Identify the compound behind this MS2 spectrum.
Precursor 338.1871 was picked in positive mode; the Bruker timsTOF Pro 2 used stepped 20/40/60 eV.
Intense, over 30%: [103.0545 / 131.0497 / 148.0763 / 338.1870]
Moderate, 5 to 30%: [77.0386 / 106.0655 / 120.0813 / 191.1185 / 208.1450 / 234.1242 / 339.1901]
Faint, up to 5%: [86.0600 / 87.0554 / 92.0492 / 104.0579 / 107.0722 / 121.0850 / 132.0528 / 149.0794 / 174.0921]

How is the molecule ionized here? [M+H]+
Write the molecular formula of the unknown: C20H23N3O2
Proposed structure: Cc1cncc(CCC(=O)N2CCNC(=O)CC2c2ccccc2)c1
